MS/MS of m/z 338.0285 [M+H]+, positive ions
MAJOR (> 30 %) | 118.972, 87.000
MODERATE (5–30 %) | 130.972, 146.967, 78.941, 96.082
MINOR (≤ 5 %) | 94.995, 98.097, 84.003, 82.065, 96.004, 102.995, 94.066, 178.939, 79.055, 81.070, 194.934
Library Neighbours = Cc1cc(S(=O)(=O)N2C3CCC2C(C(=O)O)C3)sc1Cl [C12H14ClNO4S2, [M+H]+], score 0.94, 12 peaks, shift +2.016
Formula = C12H16ClNO4S2
Precursor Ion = C12H17ClNO4S2+
Fragments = 130.972 C5H4ClS+; 118.972 C4H4ClS+; 96.082 C6H10N+
Groups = carboxylic acid, sulfonamide, piperidine, thiophene, aryl chloride
Smiles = Cc1cc(S(=O)(=O)N2CCC(C(=O)O)C(C)C2)sc1Cl
Instrument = Bruker timsTOF Pro 2
Collision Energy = 60 eV
Ccs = 168.3
